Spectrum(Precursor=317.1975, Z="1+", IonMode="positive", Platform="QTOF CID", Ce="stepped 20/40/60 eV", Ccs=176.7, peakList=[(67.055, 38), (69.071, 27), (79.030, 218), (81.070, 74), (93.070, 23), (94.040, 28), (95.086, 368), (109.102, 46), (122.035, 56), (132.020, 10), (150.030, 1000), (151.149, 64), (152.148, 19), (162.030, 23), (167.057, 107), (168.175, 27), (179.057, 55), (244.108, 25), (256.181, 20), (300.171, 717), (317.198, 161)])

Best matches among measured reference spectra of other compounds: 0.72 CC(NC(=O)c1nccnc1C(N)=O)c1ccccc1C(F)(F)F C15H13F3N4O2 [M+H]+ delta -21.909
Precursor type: [M+H]+
Suggest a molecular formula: C17H24N4O2
What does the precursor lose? H3N (ammonia) to 300.171
Proposed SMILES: O=C(N)c1nccnc1C(=O)N1CC2(CCCCC2)C1C(C)C
